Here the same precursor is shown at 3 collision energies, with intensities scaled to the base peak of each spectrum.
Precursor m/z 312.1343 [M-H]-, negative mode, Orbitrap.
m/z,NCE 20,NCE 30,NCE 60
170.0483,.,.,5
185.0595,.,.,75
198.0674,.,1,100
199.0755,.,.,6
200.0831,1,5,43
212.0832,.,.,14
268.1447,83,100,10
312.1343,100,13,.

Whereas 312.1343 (C17H18N3O3-) is the most intense fragment under gentle conditions, 198.0674 (C11H8N3O-) prevails under harsh ones.
Note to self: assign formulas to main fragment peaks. 268.1447 C16H18N3O-, 212.0832 C12H10N3O-, 200.0831 C11H10N3O-, 198.0674 C11H8N3O-, 185.0595 C10H7N3O-
Which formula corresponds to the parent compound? C17H19N3O3
Elucidated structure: c1(OC)ccc(-c2cc(N3CCCC(C(=O)O)C3)ncn2)cc1
